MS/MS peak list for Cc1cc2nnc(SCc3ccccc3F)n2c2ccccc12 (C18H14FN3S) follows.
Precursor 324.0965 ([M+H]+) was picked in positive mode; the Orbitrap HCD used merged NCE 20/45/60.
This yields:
109.0446 32 C7H6F+
142.0524 4
143.0728 2
157.0758 30
169.0759 2
214.0433 13 C11H8N3S+
215.0512 75 C11H9N3S+
324.0966 100 C18H15FN3S+
